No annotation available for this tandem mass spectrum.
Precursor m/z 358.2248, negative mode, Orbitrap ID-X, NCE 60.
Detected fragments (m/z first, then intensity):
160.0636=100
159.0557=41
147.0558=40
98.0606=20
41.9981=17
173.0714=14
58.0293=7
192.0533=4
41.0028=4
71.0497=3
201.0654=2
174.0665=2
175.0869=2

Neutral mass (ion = [M-H]-): 358.2248 + 1.0073 = 359.2321 Da.
Accurate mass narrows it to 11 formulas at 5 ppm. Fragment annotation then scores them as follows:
C19H29N5O2 -0.1 ppm, 100%
C10H31FN9O2P -0.4 ppm, 36%
C19H37NOS2 +1.2 ppm, 21%
C16H30FN5O3 -3.3 ppm, 61%
C14H29F4N5O +3.5 ppm, 44%
Record: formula C19H29N5O2; mass accuracy -0.1 ppm; RDBE 8; chosen by fragment support.
Consistent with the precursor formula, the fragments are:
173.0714 C10H9N2O-, loss of C9H19N3O
159.0557 C9H7N2O-, loss of C10H21N3O
147.0558 C8H7N2O-, loss of C11H21N3O
98.0606 C5H8NO-, loss of C14H20N4O
71.0497 C4H7O-, loss of C15H21N5O
58.0293 C2H4NO-, loss of C17H24N4O
41.9981 CNO-, loss of C18H28N4O; cyanate
41.0028 C2HO-, loss of C17H27N5O
Annotation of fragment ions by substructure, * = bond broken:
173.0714 *CCc1c(C)[nH]c(=O)c(C#N)c1C
159.0557 *Cc1c(C)[nH]c(=O)c(C#N)c1C
147.0558 *c1c(C)[nH]c(=O)c(C#N)c1C
98.0606 *CC(=O)NCC(*)C
Formula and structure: C19H29N5O2; Cc1[nH]c(=O)c(C#N)c(C)c1CCC(=O)NCC(C)N1CCN(C)CC1
